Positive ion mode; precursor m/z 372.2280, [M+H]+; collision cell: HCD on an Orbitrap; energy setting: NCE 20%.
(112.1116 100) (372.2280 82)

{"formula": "C21H29N3O3", "rdbe": "9", "smiles": "N1(C)CCCCC1CN1CCN(C(=O)c2cc3cccc(OC)c3o2)CC1"}
